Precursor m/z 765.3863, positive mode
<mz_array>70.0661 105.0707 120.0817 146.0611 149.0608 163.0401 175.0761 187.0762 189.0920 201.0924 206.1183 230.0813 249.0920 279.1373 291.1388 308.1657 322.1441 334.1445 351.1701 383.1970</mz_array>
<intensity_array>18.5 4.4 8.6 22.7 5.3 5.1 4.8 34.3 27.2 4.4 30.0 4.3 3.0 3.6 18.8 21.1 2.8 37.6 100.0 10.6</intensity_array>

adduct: [2M+H]+
neutral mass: 382.1893
formula: C22H26N2O4
groups: methoxy; urea; benzene ring; pyrrolidine
smiles: COCc1cccc(CNC(=O)N2CCCC2c2cccc3c2OCCO3)c1
instrument: Bruker timsTOF Pro 2
collision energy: 60 eV
ccs: 266.5
